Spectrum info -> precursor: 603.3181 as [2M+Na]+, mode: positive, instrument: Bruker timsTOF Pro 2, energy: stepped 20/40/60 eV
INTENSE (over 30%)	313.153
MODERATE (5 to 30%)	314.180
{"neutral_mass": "290.1630", "formula": "C16H22N2O3"}
